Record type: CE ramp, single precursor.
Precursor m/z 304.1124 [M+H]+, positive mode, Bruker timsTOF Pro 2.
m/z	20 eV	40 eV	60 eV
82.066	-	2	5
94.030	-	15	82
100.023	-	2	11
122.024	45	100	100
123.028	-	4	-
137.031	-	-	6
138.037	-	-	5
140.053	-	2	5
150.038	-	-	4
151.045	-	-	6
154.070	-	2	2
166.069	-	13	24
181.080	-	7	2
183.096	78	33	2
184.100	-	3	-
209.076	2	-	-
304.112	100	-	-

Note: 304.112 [C15H18N3O2S+] is the top peak at low CE, replaced by 122.024 [C6H4NO2+] once the energy is high.
Fragments	183.096 C9H15N2S+; 166.069 C9H12NS+; 122.024 C6H4NO2+; 100.023 C4H6NS+; 94.030 C5H4NO+
Formula	C15H17N3O2S
Smiles	c1sc(C2CCN(C(=O)c3ccc(O)nc3)CC2)nc1C
